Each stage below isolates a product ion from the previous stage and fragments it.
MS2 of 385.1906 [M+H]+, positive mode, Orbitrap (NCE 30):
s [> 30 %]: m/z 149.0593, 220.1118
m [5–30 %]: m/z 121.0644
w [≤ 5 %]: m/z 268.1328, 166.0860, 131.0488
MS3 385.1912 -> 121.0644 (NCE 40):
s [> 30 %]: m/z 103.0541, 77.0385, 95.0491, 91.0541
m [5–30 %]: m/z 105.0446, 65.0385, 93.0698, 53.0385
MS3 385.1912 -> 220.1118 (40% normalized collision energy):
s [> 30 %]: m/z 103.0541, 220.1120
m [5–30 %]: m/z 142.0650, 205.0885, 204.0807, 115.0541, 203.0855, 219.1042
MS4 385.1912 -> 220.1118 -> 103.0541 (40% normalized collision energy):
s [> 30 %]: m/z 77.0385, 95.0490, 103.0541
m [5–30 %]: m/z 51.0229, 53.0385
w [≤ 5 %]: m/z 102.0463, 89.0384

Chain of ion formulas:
C25H25N2O2+ -(C17H16N2O)-> C8H9O+
C25H25N2O2+ -(C9H11NO2)-> C16H14N+ -(C8H7N)-> C8H7+
1. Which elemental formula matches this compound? C25H24N2O2
2. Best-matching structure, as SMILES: C(C)Oc1ccccc1C(=O)NCC(c1ccccc1)c1c[nH]c2ccccc12
